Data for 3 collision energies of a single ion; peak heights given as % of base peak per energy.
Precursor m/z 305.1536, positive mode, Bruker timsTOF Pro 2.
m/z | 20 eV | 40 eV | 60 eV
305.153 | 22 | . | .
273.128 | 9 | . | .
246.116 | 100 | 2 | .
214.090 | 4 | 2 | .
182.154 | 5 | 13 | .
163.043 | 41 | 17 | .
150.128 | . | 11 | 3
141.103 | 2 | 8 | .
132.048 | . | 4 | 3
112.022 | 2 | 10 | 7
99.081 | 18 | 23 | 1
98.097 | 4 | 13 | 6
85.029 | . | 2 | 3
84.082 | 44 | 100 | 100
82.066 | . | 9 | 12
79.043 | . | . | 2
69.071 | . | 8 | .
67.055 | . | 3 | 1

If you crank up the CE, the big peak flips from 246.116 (C11H20NO3S+) to 84.082 (C5H10N+).
{"adduct": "[M+H]+", "fragments": "246.116 C11H20NO3S+, 163.043 C6H11O3S+, 99.081 C6H11O+, 98.097 C6H12N+, 84.082 C5H10N+, 82.066 C5H8N+", "formula": "C13H24N2O4S", "smiles": "C1(C(=O)NC)CCCCN1S(=O)(=O)C1(CCOC)CC1"}
